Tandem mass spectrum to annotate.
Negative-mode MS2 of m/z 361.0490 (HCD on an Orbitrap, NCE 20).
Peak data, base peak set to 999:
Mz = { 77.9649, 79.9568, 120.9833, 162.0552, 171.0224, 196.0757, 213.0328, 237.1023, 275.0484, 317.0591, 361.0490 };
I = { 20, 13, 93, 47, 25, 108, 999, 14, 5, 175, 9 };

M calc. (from [M-H]-): 361.0490 + 1.0073 = 362.0563 Da
78 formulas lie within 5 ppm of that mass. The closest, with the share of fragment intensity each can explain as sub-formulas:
C10H15N6O5PS +0.1 ppm, 100%
C11H15ClN6O4S -0.3 ppm, 99%
C14H16F2N2O3S2 -2.1 ppm, 100%
C16H14N2O6S -2.7 ppm, 100%
Equal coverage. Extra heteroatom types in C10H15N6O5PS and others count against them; C16H14N2O6S stands (-2.7 ppm, RDBE 11).
Fragment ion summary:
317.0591 C15H13N2O4S-, loss of carbon dioxide (CO2)
213.0328 C8H9N2O3S-, loss of C8H4O3
196.0757 C13H10NO-, loss of C3H3NO5S
120.9833 C2H3NO3S-, loss of C14H10NO3
Substructure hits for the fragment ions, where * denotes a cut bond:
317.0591 *c1ccccc1C(=O)Nc1ccc(S(=O)(=O)NC(C)=O)cc1
213.0328 *Nc1ccc(S(=O)(=O)NC(C)=O)cc1
196.0757 *c1ccc(NC(=O)c2ccccc2*)cc1
120.9833 *S(=O)(=O)NC(C)=O
What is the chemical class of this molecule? Benzene and substituted derivatives / Anilides
Taken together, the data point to Phthalylsulfacetamide (C16H14N2O6S; CC(=O)NS(=O)(=O)c1ccc(NC(=O)c2ccccc2C(=O)O)cc1).
